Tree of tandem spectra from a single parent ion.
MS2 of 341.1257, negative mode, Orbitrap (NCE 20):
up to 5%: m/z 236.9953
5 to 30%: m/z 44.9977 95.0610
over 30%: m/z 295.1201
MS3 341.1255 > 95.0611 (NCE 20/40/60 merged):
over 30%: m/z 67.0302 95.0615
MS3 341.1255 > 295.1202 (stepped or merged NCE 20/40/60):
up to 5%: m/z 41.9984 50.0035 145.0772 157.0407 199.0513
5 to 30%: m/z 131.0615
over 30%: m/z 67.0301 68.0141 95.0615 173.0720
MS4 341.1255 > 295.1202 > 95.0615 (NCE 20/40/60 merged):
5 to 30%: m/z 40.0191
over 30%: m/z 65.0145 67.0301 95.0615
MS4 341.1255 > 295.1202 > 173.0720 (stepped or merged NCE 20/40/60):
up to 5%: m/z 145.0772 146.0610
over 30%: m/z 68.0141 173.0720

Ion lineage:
C17H17N4O4- -(C12H10N2O4)-> C5H7N2-
C17H17N4O4- -(CH2O2)-> C16H15N4O2- -(C11H8N2O2)-> C5H7N2-
C17H17N4O4- -(CH2O2)-> C16H15N4O2- -(C6H6N2O)-> C10H9N2O-
adduct	[M+HCOO]-
formula	C16H16N4O2
smiles	CCn1cc(C(=O)Nc2cc(-c3ncco3)ccc2C)cn1
name	1-ethyl-N-[2-methyl-5-(1,3-oxazol-2-yl)phenyl]-1H-pyrazole-4-carboxamide
